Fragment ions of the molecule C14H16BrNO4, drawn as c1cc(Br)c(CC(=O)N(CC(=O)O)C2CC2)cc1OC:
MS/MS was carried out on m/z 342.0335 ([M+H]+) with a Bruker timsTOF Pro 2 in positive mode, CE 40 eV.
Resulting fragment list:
198.9758:999[C8H8BrO+] 168.9657:100[C7H6Br+] 120.0573:48[C8H8O+] 116.0710:53[C5H10NO2+] 91.0549:22[C7H7+] 70.0658:27[C4H8N+]
CCS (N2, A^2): 165.6
